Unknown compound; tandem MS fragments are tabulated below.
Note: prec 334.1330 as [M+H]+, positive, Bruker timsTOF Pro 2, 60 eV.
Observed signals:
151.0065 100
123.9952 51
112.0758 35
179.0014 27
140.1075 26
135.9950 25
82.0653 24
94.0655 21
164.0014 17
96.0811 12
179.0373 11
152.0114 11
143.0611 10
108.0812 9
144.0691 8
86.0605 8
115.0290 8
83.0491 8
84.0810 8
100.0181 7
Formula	C17H20ClN3O2
Smiles	c1cc(C#N)c(Cl)cc1NC(=O)CCN1CCOCC2(CC2)C1
